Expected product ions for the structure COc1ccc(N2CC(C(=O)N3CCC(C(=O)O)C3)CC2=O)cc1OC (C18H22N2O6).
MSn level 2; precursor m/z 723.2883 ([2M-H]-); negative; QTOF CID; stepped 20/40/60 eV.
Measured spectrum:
over 30%: m/z 361.139 [C18H21N2O6-]
5 to 30%: m/z 152.072 [C8H10NO2-]
up to 5%: m/z 98.025 [C4H4NO2-]; 114.056 [C5H8NO2-]
Collision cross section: 256.6
